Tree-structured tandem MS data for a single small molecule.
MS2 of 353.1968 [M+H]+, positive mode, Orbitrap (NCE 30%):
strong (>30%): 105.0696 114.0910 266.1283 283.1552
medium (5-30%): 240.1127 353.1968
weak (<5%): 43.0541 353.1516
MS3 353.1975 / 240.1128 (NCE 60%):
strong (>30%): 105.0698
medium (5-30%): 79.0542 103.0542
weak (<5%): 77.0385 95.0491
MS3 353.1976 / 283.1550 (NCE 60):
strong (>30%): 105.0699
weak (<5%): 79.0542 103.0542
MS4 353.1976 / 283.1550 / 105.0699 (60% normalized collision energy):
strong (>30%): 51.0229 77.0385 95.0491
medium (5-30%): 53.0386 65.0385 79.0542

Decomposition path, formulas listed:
C20H25N4O2+, minus C6H11NO gives C14H14N3O+
C20H25N4O2+, minus C4H6O gives C16H19N4O+, minus C8H10N4O gives C8H9+
What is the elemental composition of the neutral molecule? C20H24N4O2
SMILES: Cc1cccc(Cn2c(=O)n(CCNC(=O)C(C)C)c3ncccc32)c1
Any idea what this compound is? 2-METHYL-N-(2-{1-[(3-METHYLPHENYL)METHYL]-2-OXO-1H,2H,3H-IMIDAZO[4,5-B]PYRIDIN-3-YL}ETHYL)PROPANAMIDE
